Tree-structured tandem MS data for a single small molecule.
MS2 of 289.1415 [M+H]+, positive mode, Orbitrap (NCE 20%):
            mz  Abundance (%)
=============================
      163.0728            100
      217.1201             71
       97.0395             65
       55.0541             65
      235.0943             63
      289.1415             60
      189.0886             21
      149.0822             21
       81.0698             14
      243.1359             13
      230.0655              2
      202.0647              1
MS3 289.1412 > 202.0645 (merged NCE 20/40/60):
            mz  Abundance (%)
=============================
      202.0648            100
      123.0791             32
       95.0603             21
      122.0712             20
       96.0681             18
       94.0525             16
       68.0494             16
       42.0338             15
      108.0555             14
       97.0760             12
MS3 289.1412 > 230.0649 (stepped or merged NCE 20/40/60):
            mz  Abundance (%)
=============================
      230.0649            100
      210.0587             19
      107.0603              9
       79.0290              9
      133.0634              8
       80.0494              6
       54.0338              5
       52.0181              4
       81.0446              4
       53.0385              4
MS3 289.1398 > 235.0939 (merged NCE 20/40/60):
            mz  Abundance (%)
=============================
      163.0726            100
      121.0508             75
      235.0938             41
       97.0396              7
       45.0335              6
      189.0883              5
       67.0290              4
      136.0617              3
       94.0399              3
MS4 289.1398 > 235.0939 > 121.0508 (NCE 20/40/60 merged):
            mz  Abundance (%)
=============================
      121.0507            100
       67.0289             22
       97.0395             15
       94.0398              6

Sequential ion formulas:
C13H17N6O2+ -(C4H6)-> C9H11N6O2+ -(C4H6N2O2)-> C5H5N4+
1. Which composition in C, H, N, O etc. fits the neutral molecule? C13H16N6O2
2. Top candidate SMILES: CC(OCC1CC1)C(=O)Nc1ncnn1-c1ncccn1
